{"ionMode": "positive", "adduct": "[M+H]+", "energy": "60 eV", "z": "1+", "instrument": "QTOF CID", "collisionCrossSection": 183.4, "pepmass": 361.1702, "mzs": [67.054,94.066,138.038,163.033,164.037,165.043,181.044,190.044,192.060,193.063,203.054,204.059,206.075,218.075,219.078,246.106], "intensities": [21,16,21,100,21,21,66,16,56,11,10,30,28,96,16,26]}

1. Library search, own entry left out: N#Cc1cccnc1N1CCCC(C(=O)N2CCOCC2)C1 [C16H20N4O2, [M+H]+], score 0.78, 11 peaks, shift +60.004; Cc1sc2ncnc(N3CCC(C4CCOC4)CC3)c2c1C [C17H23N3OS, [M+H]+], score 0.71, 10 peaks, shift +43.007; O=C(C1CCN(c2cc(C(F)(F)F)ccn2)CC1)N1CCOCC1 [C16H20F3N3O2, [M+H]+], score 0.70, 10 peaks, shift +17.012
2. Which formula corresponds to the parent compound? C18H24N4O2S
3. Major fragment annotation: 218.075 C11H12N3S+, 206.075 C10H12N3S+, 204.059 C10H10N3S+, 192.060 C9H10N3S+, 163.033 C8H7N2S+
4. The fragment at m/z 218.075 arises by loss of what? C7H13NO2
5. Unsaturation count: 9
6. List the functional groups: amide, piperidine, morpholine, thiophene, pyrimidine
7. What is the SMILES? Cc1sc2ncnc(N3CCCC(C(=O)N4CCOCC4)C3)c2c1C
